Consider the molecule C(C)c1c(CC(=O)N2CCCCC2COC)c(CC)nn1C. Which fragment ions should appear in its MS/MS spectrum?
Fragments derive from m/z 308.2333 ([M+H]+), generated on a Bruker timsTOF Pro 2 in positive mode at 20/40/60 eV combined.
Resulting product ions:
strong: m/z 151.124 [C9H15N2+] 308.234 [C17H30N3O2+]
medium: m/z 130.123 [C7H16NO+] 123.092 [C7H11N2+] 136.100 [C8H12N2+] 98.097 [C6H12N+]
weak: m/z 135.092 [C8H11N2+] 121.077 [C7H9N2+] 179.119 [C10H15N2O+] 276.208 [C16H26N3O+]
